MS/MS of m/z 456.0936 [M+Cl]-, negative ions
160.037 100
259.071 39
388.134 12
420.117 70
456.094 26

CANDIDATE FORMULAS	C17H31Cl2F2NS2 (-0.2 ppm), C17H23Cl2F2N5O (-1.4 ppm), C20H18F3N3O4 (-1.8 ppm), C17H18F2N7O2P (+3.4 ppm); 94 CHNOPSFCl formulas within 5 ppm
FORMULA	C20H18F3N3O4
FRAGMENTS	420.117 C20H17F3N3O4-
GROUPS	lactam, urea, benzene ring, trifluoromethyl
SMILES	O=C(NCC1CC(=O)N(c2ccc3c(c2)OCO3)C1)Nc1cccc(C(F)(F)F)c1
INSTRUMENT	Orbitrap ID-X
COLLISION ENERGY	NCE 20%
